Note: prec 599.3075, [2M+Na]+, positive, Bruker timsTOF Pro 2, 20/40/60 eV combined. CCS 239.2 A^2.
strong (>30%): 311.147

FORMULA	C15H20N4O2
RDBE	8
